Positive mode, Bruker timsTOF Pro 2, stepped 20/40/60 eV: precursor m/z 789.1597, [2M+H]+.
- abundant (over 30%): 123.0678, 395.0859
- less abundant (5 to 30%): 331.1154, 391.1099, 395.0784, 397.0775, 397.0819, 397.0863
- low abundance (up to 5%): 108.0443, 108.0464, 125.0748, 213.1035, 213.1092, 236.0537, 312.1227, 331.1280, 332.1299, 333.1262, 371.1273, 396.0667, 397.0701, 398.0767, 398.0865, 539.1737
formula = C18H19ClN2O4S
groups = amide, methoxy, aniline nitrogen, sulfonamide, benzene ring, aryl chloride
smiles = C1CCC1C(=O)Nc1ccc(Cl)c(S(=O)(=O)Nc2ccc(OC)cc2)c1
